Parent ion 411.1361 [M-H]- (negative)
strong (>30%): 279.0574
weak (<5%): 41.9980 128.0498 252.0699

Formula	C22H21FN2O5
Fragments	279.0574 C16H8FN2O2-
Groups	ester, amide, methoxy, benzene ring, pyridine, aryl fluoride
Smiles	C(=O)(COc1cc(-c2ccc(F)cc2)nc2ccc(NC(=O)COC)cc12)OCC
Name	ETHYL 2-{[2-(4-FLUOROPHENYL)-6-(2-METHOXYACETAMIDO)QUINOLIN-4-YL]OXY}ACETATE
Instrument	Orbitrap ID-X
Collision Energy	NCE 60%
